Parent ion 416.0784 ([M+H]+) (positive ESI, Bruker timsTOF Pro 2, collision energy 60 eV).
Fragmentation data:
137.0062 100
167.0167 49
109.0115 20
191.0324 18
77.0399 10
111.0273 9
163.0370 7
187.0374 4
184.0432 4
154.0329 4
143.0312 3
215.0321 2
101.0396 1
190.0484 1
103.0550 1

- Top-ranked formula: C18H16F3NO5S
- In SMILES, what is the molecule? O=C(O)CC(NC(=O)c1cc2c(s1)CCOC2)c1ccc(OC(F)(F)F)cc1
- Library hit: 3-({4H,6H,7H-thieno[3,2-c]pyran-2-yl}formamido)-3-[4-(trifluoromethoxy)phenyl]propanoic acid
